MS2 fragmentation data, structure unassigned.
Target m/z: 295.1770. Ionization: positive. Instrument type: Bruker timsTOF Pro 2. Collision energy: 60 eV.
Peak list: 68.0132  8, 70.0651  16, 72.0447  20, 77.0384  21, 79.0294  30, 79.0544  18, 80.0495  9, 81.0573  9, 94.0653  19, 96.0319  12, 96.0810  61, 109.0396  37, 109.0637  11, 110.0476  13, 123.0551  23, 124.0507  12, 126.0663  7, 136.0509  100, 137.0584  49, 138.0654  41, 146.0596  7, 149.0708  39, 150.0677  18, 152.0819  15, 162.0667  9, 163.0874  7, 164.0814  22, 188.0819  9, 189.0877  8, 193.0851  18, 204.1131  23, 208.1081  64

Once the [M+H]+ adduct is accounted for, M = 295.1770 - 1.0073 = 294.1697 Da.
10 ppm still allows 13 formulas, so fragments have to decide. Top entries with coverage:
C14H22N4O3 +1.8 ppm, 98%
C8H23N8O2P +5.3 ppm, 62%
C12H19FN8 -6.6 ppm, 87%
With C14H22N4O3, the peak at m/z 208.1081 becomes C10H14N3O2+; with C12H19FN8 it stays unassigned.
Consensus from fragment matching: C14H22N4O3 (+1.8 ppm error, RDBE 6).
The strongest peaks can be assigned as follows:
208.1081 C10H14N3O2+, loss of C4H9NO
149.0708 C8H9N2O+, loss of C6H14N2O2
138.0654 C6H8N3O+, loss of C8H15NO2
137.0584 C8H9O2+, loss of C6H14N4O
136.0509 C6H6N3O+, loss of C8H17NO2
123.0551 C6H7N2O+, loss of C8H16N2O2
109.0396 C5H5N2O+, loss of C9H18N2O2
96.0810 C6H10N+, loss of C8H13N3O3
79.0294 C4H3N2+, loss of C10H20N2O3
The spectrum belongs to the C14H22N4O3 compound C(=O)(CC1(O)CCCN(c2cc(OC)ncn2)C1)N(C)C.
